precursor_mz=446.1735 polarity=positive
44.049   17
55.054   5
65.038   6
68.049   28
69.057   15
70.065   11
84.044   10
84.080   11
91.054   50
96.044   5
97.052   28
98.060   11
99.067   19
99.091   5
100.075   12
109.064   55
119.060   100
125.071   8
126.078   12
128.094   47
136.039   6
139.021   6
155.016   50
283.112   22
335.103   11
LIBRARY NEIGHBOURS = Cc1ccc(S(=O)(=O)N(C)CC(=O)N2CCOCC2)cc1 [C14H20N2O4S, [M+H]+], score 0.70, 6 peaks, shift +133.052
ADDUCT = [M+H]+
FORMULA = C22H27N3O5S
PRECURSOR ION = C22H28N3O5S+
GROUPS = sulfonamide, urea, benzene ring, morpholine
SMILES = CCOc1ccccc1NC(=O)N1CC2CN(S(=O)(=O)c3ccc(C)cc3)CC(C1)O2
INSTRUMENT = Orbitrap ID-X
COLLISION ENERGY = 60% (normalized)
